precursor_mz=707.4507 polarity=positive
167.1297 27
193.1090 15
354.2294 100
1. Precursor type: [2M+H]+
2. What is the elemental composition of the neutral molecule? C20H27N5O
3. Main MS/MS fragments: 354.2294 C20H28N5O+, 193.1090 C9H13N4O+, 167.1297 C8H15N4+
4. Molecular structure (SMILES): O=C(NCc1nnc2n1CCCCC2)NCC1(c2ccccc2)CCC1
5. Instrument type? Bruker timsTOF Pro 2
6. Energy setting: 40 eV
7. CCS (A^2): 263.5
